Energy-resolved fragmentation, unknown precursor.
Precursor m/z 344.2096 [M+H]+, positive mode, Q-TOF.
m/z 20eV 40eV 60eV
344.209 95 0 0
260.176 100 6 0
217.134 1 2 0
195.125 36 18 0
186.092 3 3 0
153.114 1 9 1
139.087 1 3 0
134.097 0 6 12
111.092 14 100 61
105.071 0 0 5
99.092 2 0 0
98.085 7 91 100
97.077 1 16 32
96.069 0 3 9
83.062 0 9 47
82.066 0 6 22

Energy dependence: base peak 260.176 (C15H22N3O+) at low CE -> 98.085 (C5H10N2+) at high CE.
Give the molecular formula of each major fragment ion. 260.176 C15H22N3O+, 195.125 C9H15N4O+, 134.097 C9H12N+, 111.092 C6H11N2+, 98.085 C5H10N2+, 97.077 C5H9N2+, 83.062 C4H7N2+, 82.066 C5H8N+. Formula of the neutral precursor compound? C18H25N5O2. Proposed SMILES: N1(Cc2noc(C)n2)CCN(CC(=O)Nc2c(C)cccc2C)CC1.
